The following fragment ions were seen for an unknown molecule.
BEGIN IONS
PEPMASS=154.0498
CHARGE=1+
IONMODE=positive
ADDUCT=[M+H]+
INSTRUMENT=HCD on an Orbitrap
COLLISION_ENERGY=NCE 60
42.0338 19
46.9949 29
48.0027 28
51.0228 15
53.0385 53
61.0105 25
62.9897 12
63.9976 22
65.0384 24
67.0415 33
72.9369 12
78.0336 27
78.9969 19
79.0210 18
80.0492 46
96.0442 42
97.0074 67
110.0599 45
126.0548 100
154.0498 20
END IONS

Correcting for [M+H]+, the parent compound comes out at 154.0498 - 1.0073 = 153.0425 Da.
Only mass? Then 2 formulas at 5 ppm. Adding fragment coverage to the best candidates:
C7H7NO3 -0.5 ppm, 64%
C5H9F2NS +1.0 ppm, 29%
Second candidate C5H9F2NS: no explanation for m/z 126.0548. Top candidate C7H7NO3: C6H8NO2+.
Assigned: C7H7NO3; ppm error -0.5; rings + double bonds 5.
Key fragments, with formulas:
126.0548 C6H8NO2+, loss of carbon monoxide (CO)
110.0599 C6H8NO+, loss of carbon dioxide (CO2)
96.0442 C5H6NO+, loss of C2H2O2
80.0492 C5H6N+, loss of C2H2O3
78.0336 C5H4N+, loss of C2H4O3
67.0415 C4H5N+, loss of C3H3O3
Annotated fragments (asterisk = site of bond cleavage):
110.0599 *c1ccc(=O)n(C)c1
96.0442 *c1ccc(=O)n(*)c1
Formula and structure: C7H7NO3; Cn1cc(C(=O)O)ccc1=O
Can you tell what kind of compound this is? Pyridines and derivatives / Pyridinecarboxylic acids and derivatives
